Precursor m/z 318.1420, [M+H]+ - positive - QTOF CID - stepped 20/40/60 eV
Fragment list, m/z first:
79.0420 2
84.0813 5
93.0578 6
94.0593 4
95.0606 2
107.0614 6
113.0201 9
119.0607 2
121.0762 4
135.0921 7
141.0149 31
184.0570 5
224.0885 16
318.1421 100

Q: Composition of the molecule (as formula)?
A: C17H17F2N3O
Q: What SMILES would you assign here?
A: c1cc(F)c(F)cc1C(=O)N1CCN(c2ccncc2)CC1C
